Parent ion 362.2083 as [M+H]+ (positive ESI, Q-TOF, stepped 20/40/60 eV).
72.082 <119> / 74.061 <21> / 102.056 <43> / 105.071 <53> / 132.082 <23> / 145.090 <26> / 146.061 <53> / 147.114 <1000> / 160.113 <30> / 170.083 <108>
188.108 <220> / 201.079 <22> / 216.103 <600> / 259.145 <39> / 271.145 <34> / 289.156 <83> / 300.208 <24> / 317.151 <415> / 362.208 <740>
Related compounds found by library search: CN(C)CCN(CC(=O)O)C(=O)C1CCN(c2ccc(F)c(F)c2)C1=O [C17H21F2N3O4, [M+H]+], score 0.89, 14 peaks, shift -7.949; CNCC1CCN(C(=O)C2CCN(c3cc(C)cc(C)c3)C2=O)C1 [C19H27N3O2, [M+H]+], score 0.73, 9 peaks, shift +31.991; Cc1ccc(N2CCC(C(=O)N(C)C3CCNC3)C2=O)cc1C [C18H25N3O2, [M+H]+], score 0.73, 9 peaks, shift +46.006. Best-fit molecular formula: C19H27N3O4. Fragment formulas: 317.151 C17H21N2O4+; 216.103 C13H14NO2+; 147.114 C6H15N2O2+. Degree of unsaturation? 8. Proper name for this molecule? 2-{N-[2-(dimethylamino)ethyl]-1-[1-(3,4-dimethylphenyl)-2-oxopyrrolidin-3-yl]formamido}acetic acid. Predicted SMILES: Cc1ccc(N2CCC(C(=O)N(CCN(C)C)CC(=O)O)C2=O)cc1C.
